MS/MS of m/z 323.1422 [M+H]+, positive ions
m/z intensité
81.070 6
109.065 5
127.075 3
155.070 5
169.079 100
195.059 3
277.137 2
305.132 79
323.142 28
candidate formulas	C14H24F2N2S2 (+0.1 ppm), C16H22N2O3S (-0.6 ppm), C10H21F3N2O6 (-0.8 ppm), C11H22F4N2O2S (+3.5 ppm), C16H20ClFN4 (-3.5 ppm); 23 CHNOPSFCl formulas within 5 ppm
formula	C16H22N2O3S
precursor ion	C16H23N2O3S+
smiles	CC1CCc2nc(NC(=O)C3CCCCC3C(=O)O)sc2C1
name	2-[(6-methyl-4,5,6,7-tetrahydro-1,3-benzothiazol-2-yl)carbamoyl]cyclohexanecarboxylic acid
instrument	Orbitrap ID-X
collision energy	NCE 30
